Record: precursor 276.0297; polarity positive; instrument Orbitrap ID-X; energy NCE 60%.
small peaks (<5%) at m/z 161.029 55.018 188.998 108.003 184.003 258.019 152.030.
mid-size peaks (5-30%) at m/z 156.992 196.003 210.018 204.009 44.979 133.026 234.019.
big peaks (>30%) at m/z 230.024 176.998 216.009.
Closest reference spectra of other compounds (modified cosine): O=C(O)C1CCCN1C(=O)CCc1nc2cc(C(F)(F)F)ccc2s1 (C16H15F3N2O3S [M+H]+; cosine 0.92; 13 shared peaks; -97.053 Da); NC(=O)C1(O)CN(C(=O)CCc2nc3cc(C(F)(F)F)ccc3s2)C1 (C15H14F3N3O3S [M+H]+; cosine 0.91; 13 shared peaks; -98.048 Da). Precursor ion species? [M+H]+. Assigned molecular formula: C11H8F3NO2S. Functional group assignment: carboxylic acid; benzene ring; thiazole; trifluoromethyl. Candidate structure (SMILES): O=C(O)CCc1nc2cc(C(F)(F)F)ccc2s1.
